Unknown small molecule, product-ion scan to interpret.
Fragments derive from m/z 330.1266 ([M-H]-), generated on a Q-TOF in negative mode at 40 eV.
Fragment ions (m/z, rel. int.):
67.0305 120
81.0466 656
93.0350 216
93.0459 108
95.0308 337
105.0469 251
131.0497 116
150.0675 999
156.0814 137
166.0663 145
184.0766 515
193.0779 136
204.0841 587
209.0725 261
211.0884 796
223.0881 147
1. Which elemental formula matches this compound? C17H18FN3O3
2. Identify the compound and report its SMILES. Cn1ncc(C(=O)O)c1C(=O)N1CCC(c2ccccc2F)CC1
